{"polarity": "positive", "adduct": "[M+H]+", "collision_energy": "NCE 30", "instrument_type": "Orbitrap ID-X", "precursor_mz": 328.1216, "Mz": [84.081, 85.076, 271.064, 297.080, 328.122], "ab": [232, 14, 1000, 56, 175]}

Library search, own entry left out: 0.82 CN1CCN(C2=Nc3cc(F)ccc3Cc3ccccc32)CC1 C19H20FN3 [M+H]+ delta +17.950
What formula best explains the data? C18H18ClN3O
State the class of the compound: Dibenzoxazepines
Annotation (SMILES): C1CN(C2=Nc3ccccc3Oc3ccc(Cl)cc32)CCN1C
So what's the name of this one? loxapine
